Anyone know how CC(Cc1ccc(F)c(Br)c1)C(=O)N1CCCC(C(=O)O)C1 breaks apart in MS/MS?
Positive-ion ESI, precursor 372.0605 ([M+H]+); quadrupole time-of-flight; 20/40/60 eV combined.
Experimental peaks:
{84.081, 18}
{108.037, 6}
{112.076, 21}
{130.087, 49}
{135.062, 16}
{136.069, 21}
{186.956, 100}
{214.986, 25}
{326.054, 9}
{354.049, 18}
{372.060, 40}
